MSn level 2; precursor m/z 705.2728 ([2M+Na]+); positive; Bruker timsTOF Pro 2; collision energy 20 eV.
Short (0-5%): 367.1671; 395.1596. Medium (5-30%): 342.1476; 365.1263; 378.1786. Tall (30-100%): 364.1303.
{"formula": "C15H23N3O4S", "fragments": "364.1303 C15H23N3NaO4S+"}
